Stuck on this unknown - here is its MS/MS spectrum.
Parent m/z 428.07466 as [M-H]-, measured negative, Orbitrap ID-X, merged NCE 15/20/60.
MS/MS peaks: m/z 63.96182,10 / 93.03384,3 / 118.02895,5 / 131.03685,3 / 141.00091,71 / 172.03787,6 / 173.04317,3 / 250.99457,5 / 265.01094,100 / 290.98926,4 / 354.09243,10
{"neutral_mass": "429.0817", "precursor_ion": "C20H18N3O4S2-", "fragments": "290.98926 C12H7N2O3S2-; 265.01094 C11H9N2O2S2-; 250.99457 C10H7N2O2S2-; 141.00091 C6H5O2S-; 63.96182 O2S-", "formula": "C20H19N3O4S2", "rdbe": "13", "groups": "amide, thioether, benzene ring", "name": "2-{[6-(BENZENESULFONYL)PYRIDAZIN-3-YL]SULFANYL}-N-(4-ETHOXYPHENYL)ACETAMIDE", "smiles": "CCOc1ccc(NC(=O)CSc2ccc(S(=O)(=O)c3ccccc3)nn2)cc1"}
